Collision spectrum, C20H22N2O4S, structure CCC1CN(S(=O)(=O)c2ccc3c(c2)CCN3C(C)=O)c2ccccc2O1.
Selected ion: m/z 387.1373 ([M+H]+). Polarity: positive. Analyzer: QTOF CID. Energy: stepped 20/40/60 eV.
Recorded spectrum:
major, 30-100%: m/z 118.0658 [C8H8N+] / 161.0845 [C10H11NO+] / 162.0923 [C10H12NO+] / 163.0997 [C10H13NO+]
moderate, 5-30%: m/z 119.0737 [C8H9N+] / 120.0452 [C7H6NO+] / 133.0530 [C8H7NO+] / 134.0608 [C8H8NO+]
Ion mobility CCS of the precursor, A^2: 270.9
